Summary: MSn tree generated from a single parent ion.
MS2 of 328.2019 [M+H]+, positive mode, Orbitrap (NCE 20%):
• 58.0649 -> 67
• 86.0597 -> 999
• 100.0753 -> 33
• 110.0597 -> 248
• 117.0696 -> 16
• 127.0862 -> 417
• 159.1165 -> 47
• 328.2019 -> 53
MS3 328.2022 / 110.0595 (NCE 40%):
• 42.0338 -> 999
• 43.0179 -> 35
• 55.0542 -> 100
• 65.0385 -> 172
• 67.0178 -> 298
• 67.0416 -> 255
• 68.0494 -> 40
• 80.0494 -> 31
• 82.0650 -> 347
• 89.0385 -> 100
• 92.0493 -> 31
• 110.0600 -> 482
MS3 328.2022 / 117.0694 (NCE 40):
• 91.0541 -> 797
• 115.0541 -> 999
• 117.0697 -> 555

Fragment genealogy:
C19H26N3O2+, minus C13H18N2O gives C6H8NO+
C19H26N3O2+, minus C10H17N3O2 gives C9H9+
Formula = C19H25N3O2
Smiles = CCc1onc(C)c1NC(=O)NCC1CCc2ccccc2CC1
